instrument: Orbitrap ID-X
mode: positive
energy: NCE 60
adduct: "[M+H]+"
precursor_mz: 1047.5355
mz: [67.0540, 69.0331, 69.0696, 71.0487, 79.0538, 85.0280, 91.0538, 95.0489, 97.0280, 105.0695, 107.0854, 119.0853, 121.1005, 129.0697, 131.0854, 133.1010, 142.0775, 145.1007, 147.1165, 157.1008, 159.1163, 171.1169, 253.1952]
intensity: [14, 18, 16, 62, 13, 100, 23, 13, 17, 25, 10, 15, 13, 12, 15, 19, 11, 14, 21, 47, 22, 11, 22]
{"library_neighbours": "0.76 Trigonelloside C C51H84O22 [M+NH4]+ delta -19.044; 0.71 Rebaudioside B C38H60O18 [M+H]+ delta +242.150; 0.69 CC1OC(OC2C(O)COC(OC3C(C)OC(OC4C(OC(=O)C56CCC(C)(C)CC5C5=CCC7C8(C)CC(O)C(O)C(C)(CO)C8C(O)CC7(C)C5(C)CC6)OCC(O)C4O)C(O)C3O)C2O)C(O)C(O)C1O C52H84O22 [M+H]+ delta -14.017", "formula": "C51H82O22", "fragments": "97.0280 C5H5O2+; 85.0280 C4H5O2+; 71.0487 C4H7O+; 69.0696 C5H9+; 69.0331 C4H5O+", "diagnostic_ions": "69.0696 = prenyl cation", "rdbe": "11", "np_class": "Terpenoids; Steroids; Furostane steroids", "groups": "alcohol; glycoside; steroid-type tetracycle", "name": "Pseudoprotogracillin", "smiles": "O1C(CCC(C)COC2OC(CO)C(O)C(O)C2O)=C(C)C2C1CC1C3CC=C4CC(OC5OC(CO)C(O)C(OC6OC(CO)C(O)C(O)C6O)C5OC5OC(C)C(O)C(O)C5O)CCC4(C)C3CCC12C", "reported_from": "Dioscorea futschauensis"}
